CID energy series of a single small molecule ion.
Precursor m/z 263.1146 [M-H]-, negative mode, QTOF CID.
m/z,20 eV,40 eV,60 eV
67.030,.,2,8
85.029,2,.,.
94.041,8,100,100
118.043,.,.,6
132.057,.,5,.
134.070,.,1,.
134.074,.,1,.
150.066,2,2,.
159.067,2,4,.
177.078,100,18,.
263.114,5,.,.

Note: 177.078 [C8H9N4O-] is the top peak at low CE, replaced by 94.041 [C4H4N3-] once the energy is high.
1. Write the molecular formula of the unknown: C12H16N4O3
2. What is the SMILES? CC(CN(C(=O)c1nccnc1N)C1CC1)C(=O)O
